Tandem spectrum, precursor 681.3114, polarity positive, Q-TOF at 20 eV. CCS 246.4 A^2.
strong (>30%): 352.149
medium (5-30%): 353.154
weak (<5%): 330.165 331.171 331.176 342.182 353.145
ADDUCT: [2M+Na]+
FORMULA: C15H19N7O2
PRECURSOR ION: C30H38N14NaO4+
FRAGMENTS: 352.149 C15H19N7NaO2+
